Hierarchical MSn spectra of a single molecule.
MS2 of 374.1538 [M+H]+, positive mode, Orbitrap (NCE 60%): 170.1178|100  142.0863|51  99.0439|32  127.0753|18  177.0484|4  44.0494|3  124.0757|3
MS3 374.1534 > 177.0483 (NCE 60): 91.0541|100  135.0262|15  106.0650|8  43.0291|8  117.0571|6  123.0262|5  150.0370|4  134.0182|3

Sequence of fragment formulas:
C19H24N3O3S+ -(C10H15NO3)-> C9H9N2S+
Question: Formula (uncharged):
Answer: C19H23N3O3S
Question: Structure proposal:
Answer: CCOC(=O)C1CCCN(CC(=O)Nc2nc(-c3ccccc3)cs2)C1
Question: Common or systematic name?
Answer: ethyl 1-{2-oxo-2-[(4-phenyl-1,3-thiazol-2-yl)amino]ethyl}piperidine-3-carboxylate
